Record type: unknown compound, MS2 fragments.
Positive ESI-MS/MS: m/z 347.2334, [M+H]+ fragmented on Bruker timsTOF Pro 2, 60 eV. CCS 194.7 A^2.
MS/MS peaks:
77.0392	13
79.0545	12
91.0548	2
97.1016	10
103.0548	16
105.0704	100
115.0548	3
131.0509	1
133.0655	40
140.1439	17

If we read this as [M+H]+, the neutral should be 347.2334 - 1.0073 = 346.2261 Da.
My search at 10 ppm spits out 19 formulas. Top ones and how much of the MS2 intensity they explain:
C13H30N8OS -0.6 ppm, 72%
C20H30N2O3 +1.4 ppm, 100%
C18H27FN6 -5.8 ppm, 81%
C16H26N8O +9.1 ppm, 100%
Fragment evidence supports C20H30N2O3 and C16H26N8O equally; accepted formula C20H30N2O3 at +1.4 ppm with RDBE 7.
Interpretation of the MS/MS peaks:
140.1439 C9H18N+, loss of C11H13NO3
133.0655 C9H9O+, loss of C11H22N2O2
105.0704 C8H9+, loss of C12H22N2O3
103.0548 C8H7+, loss of C12H24N2O3
97.1016 C7H13+, loss of C13H18N2O3
79.0545 C6H7+, loss of C14H24N2O3
77.0392 C6H5+, loss of C14H26N2O3; phenyl
The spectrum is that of rac-(2R,3S)-3-[(cyclohexylmethyl)amino]-N-(3,4-dihydro-2H-1-benzopyran-4-yl)-2-hydroxybutanamide, C20H30N2O3, SMILES CC(NCC1CCCCC1)C(O)C(=O)NC1CCOc2ccccc21.
